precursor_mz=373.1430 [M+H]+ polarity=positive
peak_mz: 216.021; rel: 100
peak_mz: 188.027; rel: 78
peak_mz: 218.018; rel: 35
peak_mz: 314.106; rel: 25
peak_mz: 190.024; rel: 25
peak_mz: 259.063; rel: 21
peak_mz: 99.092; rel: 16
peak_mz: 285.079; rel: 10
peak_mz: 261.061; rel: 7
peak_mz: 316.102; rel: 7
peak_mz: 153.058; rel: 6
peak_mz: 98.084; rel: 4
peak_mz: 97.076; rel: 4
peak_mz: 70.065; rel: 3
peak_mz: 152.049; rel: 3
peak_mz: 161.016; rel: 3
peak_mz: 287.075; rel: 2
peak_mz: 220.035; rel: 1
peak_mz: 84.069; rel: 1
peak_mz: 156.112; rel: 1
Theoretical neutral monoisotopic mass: 372.1353. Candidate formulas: C19H21ClN4O2 (+1.1 ppm), C11H25ClN6O4S (+2.9 ppm), C14H21ClF4N4O (+4.6 ppm), C16H21FN2O7 (+6.6 ppm), C18H26FO3PS (+8.8 ppm); 105 CHNOPSFCl formulas within 10 ppm. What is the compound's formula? C19H21ClN4O2. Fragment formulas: 314.106 C17H17ClN3O+, 285.079 C16H14ClN2O+, 259.063 C14H12ClN2O+, 216.021 C12H7ClNO+, 188.027 C11H7ClN+, 153.058 C11H7N+, 99.092 C5H11N2+, 98.084 C5H10N2+. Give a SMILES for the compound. CNC(=O)CN1CCN(C(=O)c2cncc(-c3ccc(Cl)cc3)c2)CC1. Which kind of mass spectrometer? Bruker timsTOF Pro 2. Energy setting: 40 eV. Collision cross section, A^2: 204.1.
